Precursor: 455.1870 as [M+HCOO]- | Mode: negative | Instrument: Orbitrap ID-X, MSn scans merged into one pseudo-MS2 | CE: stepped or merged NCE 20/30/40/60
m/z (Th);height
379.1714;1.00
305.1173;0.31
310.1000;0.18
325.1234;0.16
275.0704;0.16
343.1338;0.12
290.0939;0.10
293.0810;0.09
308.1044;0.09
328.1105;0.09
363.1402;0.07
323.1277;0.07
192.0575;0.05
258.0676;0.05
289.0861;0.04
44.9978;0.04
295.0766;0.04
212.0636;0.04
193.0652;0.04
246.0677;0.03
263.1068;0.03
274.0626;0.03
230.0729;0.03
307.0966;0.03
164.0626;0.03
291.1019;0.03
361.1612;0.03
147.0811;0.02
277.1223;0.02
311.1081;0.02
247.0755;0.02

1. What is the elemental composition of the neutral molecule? C22H28F2O5
2. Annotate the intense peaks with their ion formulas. 379.1714 C21H25F2O4-
3. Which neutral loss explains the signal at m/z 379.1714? C2H4O3
4. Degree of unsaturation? 8
5. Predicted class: Steroids and steroid derivatives / Hydroxysteroids
6. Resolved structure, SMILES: CC1CC2C3CC(F)C4=CC(=O)C=CC4(C)C3(F)C(O)CC2(C)C1(O)C(=O)CO
